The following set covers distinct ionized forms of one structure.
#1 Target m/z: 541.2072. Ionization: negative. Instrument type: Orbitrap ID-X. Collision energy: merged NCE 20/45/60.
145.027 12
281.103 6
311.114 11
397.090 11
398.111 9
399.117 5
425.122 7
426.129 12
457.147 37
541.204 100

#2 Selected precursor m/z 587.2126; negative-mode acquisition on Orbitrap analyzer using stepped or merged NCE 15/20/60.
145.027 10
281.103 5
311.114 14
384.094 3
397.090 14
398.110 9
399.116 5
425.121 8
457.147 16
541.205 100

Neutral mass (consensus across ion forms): 542.2145 from 541.2072 as [M-H]-; 542.2144 from 587.2126 as [M+HCOO]-
Question: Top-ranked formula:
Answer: C28H29F3N4O4
Question: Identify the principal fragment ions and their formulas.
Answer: from the [M+HCOO]- precursor, 541.205 C28H28F3N4O4-; 145.027 C7H4F3-
Question: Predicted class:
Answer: Pyridines and derivatives / Bipyridines and oligopyridines
Question: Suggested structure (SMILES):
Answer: Cc1ncc(NC(=O)c2cccc(C(F)(F)F)c2)cc1-c1cnc(OC2CCOCC2)c(N2CCOCC2)c1
